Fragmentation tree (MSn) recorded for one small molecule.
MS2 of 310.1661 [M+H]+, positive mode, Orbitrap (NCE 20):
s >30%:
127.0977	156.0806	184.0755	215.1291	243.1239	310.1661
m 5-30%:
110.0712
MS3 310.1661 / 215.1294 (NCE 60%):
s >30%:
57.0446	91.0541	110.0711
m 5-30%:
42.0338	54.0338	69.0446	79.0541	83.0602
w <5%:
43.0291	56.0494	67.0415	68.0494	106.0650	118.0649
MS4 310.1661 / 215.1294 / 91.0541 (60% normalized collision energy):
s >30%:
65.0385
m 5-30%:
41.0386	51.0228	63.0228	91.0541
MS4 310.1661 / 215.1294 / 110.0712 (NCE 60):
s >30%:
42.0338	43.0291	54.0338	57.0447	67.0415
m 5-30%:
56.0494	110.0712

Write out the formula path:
C17H20N5O+, minus C5H5NO gives C12H15N4+, minus C5H8N4 gives C7H7+
C17H20N5O+, minus C5H5NO gives C12H15N4+, minus C7H7N gives C5H8N3+
Which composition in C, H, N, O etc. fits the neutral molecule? C17H19N5O. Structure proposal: Cn1cnc(CCNC(=O)C(c2ccccc2)n2cccc2)n1. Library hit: N-[2-(1-methyl-1H-1,2,4-triazol-3-yl)ethyl]-2-phenyl-2-(1H-pyrrol-1-yl)acetamide.
